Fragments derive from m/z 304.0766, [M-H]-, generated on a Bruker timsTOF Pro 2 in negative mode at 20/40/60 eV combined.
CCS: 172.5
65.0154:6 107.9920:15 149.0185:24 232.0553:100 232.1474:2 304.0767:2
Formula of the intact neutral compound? C14H15N3O3S
Compute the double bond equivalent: 9
Which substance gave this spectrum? 3-{N-cyclopropyl-1-[5-(thiophen-2-yl)-1H-pyrazol-3-yl]formamido}propanoic acid
Give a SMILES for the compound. O=C(O)CCN(C(=O)c1cc(-c2cccs2)[nH]n1)C1CC1
